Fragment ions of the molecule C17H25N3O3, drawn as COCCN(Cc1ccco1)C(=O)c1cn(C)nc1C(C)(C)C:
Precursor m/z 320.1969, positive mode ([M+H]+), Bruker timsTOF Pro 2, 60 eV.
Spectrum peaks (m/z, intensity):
- big peaks [30-100%]: 81.034 [C5H5O+]; 82.029 [C4H4NO+]; 109.040 [C5H5N2O+]
- mid-size peaks [5-30%]: 96.068; 106.065 [C7H8N+]; 121.076 [C7H9N2+]; 122.084 [C7H10N2+]; 123.056; 123.092 [C7H11N2+]; 138.067; 165.103 [C9H13N2O+]; 194.129 [C10H16N3O+]
CCS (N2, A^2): 177.4
